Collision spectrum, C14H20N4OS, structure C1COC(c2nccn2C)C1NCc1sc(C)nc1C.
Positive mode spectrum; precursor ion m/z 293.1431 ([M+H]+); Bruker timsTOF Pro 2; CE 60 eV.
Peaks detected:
68.979 3
70.065 3 C4H8N+
80.048 3 C5H6N+
81.045 3 C4H5N2+
82.064 2 C5H8N+
83.060 9 C4H7N2+
85.010 100
87.007 3
95.058 7 C5H7N2+
96.067 3 C5H8N2+
119.072 3 C8H9N+
121.075 3 C7H9N2+
123.093 9
126.038 97 C6H8NS+
133.077 3
134.068 4 C7H8N3+
150.103 4 C8H12N3+
151.031 2 C7H7N2S+
